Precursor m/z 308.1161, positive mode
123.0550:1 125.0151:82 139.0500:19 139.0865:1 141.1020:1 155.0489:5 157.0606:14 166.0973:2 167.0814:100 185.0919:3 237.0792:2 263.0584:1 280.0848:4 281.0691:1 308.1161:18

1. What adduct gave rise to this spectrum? [M+H]+
2. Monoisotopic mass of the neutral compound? 307.1088
3. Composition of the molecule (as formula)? C15H18ClN3O2
4. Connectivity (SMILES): CCOc1nn(CC)cc1C(=O)NCc1ccc(Cl)cc1
5. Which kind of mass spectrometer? Orbitrap ID-X
6. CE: NCE 30%
